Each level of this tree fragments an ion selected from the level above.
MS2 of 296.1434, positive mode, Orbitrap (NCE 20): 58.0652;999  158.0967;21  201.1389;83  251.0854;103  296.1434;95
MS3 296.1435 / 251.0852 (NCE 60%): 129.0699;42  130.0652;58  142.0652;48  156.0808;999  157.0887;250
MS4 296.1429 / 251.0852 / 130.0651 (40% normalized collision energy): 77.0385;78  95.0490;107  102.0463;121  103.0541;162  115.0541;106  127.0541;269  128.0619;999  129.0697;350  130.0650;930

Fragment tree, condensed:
C14H22N3O2S+, minus C2H7N gives C12H15N2O2S+, minus C3H7NO2S gives C9H8N+
Question: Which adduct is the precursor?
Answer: [M+H]+
Question: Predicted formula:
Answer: C14H21N3O2S
Question: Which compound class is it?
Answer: Organoheterocyclic compounds > Indoles and derivatives > Tryptamines and derivatives
Question: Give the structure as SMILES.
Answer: CNS(=O)(=O)Cc1ccc2[nH]cc(CCN(C)C)c2c1
Question: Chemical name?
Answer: sumatriptan
